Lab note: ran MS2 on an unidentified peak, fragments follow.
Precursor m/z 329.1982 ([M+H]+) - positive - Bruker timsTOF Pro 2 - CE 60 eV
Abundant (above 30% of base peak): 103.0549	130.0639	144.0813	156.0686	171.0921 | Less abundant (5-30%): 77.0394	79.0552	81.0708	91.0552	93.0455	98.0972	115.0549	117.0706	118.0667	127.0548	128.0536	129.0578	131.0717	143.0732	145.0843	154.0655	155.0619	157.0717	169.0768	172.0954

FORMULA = C18H24N4O2
SMILES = CC(NC(=O)NC1CCCCC1O)c1ccccc1-n1cccn1
